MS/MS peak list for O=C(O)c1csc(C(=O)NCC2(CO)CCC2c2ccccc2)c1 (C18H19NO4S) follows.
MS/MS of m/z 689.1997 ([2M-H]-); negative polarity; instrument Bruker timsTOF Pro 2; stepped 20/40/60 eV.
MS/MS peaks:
126.0020 (3), 159.0820 (5), 196.0436 (8), 300.1067 (100), 344.0963 (83), 689.1972 (7)
Collision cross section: 268.5
